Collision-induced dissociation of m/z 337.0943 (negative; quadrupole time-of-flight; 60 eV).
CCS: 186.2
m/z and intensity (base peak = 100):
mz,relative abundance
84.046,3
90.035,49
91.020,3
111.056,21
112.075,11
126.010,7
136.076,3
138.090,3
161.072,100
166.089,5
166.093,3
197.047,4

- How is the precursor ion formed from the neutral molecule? [M-H]-
- Molecular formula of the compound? C16H19ClN2O4
- What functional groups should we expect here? carboxylic acid, amide, benzene ring, aryl chloride
- Inferred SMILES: CC(NC(=O)C1CCCC1)C(=O)Nc1ccc(Cl)c(C(=O)O)c1
- Name: 2-chloro-5-[2-(cyclopentylformamido)propanamido]benzoic acid
